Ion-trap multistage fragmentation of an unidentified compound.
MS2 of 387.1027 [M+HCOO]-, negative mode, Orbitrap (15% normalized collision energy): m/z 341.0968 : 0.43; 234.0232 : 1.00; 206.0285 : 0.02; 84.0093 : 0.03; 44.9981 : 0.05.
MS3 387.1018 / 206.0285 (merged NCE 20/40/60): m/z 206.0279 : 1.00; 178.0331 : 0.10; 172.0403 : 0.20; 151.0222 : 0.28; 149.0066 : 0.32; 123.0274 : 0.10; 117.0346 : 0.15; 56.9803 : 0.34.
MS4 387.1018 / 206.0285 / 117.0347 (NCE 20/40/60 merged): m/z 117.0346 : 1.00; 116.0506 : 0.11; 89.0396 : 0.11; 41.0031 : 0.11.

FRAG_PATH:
C19H19N2O5S-, minus C9H11NO3 gives C10H8NO2S-, minus C2H3NOS gives C8H5O-
Formula: C18H18N2O3S
Smiles: Cc1ccccc1NC(=O)NCC(O)c1ccc(-c2ccco2)s1
